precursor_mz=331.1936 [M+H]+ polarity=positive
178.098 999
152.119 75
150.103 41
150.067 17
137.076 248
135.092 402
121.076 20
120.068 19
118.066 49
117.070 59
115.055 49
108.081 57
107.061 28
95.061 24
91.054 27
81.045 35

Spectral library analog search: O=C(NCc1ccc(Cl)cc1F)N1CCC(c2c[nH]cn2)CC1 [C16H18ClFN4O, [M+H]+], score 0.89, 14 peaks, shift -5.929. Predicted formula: C18H23FN4O. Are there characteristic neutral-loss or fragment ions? 91.054 = benzyl/tropylium. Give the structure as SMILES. Cc1ccc(C(C)NC(=O)N2CCC(c3c[nH]cn3)CC2)cc1F. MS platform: Bruker timsTOF Pro 2. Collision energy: 40 eV. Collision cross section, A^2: 173.3.
